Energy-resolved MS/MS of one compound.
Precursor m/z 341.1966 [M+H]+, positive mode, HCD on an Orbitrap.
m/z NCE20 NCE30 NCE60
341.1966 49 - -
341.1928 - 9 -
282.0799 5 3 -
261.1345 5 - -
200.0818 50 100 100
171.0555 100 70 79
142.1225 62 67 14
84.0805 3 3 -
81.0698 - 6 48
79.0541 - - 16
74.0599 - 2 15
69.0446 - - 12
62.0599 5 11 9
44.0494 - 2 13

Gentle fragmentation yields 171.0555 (C10H7N2O+) as the main ion, while stronger fragmentation makes 200.0818 (C11H10N3O+) the main ion.
Question: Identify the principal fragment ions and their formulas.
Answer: 200.0818 C11H10N3O+; 171.0555 C10H7N2O+; 142.1225 C8H16NO+; 81.0698 C6H9+; 79.0541 C6H7+; 74.0599 C3H8NO+; 69.0446 C3H5N2+; 44.0494 C2H6N+
Question: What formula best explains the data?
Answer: C19H24N4O2
Question: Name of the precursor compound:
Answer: N-(1-methyl-3-phenyl-1H-pyrazol-4-yl)-6-oxa-9-azaspiro[4.5]decane-9-carboxamide
Question: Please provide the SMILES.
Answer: C1N(C(=O)Nc2cn(C)nc2-c2ccccc2)CCOC12CCCC2
